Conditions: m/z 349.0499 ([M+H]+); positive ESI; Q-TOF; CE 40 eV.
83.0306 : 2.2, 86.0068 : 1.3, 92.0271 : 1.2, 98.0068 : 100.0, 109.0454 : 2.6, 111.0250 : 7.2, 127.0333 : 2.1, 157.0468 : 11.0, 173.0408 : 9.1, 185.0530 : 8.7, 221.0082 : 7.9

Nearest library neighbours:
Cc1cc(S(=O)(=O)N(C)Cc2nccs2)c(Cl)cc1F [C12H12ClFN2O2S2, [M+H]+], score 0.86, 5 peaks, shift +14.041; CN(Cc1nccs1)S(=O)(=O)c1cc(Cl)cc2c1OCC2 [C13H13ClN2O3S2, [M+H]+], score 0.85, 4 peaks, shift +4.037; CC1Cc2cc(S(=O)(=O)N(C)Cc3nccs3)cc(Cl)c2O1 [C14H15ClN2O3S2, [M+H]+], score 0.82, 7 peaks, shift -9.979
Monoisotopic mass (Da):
348.0414
Formulas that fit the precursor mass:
C13H14F2N2O3S2 (+3.5 ppm), C17H17O2PS2 (+5.4 ppm), C13H9ClF4N4O (+7.2 ppm); 130 CHNOPSFCl formulas within 10 ppm
Candidate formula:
C13H14F2N2O3S2
Tentative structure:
CN(Cc1nccs1)S(=O)(=O)c1ccc(OCC(F)F)cc1
